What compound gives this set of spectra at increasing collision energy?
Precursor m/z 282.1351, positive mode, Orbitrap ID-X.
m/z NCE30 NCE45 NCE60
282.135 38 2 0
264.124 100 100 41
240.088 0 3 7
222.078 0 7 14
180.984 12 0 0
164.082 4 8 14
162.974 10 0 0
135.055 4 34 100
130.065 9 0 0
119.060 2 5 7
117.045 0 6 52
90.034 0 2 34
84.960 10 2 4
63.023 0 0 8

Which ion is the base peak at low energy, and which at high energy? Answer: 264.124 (C15H14N5+) and 135.055 (C7H7N2O+), respectively.
Question: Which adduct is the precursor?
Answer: [M+H]+
Question: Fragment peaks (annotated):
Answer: 264.124 C15H14N5+; 222.078 C12H8N5+; 164.082 C8H10N3O+; 135.055 C7H7N2O+; 117.045 C7H5N2+; 90.034 C6H4N+
Question: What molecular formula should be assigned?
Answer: C15H15N5O
Question: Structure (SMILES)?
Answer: Cc1nc(C(=O)Nc2cc3n(n2)CCCC3)ccc1C#N
